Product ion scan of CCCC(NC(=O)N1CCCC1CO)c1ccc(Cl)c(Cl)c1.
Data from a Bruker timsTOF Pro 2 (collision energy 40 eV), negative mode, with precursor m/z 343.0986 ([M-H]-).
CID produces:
STRONG (30-100%): m/z 98.0613 / 144.9623 / 198.9598
MEDIUM (5-30%): m/z 68.0507 / 100.0766 / 242.0151
WEAK (0-5%): m/z 80.0509 / 200.9626 / 300.0447
CCS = 183.8
